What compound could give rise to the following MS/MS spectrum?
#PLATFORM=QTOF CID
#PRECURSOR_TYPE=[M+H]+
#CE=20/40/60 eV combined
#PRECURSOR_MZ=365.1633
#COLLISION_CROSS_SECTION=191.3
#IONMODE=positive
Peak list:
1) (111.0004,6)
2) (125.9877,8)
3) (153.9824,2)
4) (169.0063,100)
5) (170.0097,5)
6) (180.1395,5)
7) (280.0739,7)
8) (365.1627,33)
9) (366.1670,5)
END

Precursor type [M+H]+; M(neutral) = 365.1633 - 1.0073 = 364.1560 Da.
Got 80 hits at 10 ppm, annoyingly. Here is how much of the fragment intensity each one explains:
C19H25ClN2O3 +1.8 ppm, 92%
C18H25N2O4P +2.3 ppm, 92%
C14H26Cl2N6O +4.1 ppm, 92%
C13H26ClN6O2P +4.6 ppm, 92%
Equally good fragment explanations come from C19H25ClN2O3 and C18H25N2O4P. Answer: C19H25ClN2O3, with +1.8 ppm error and RDBE 8.
Assign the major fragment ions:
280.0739 C14H15ClNO3+, loss of piperidine (C5H11N)
180.1395 C11H18NO+, loss of C8H8ClNO2
169.0063 C8H6ClO2+, loss of C11H20N2O
125.9877 C6H3ClO+, loss of C13H23N2O2
111.0004 C6H4Cl+, loss of C13H22N2O3
Identified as COc1cc(Cl)ccc1C(=O)NC1CCC(C(=O)N2CCCCC2)C1 (molecular formula C19H25ClN2O3).
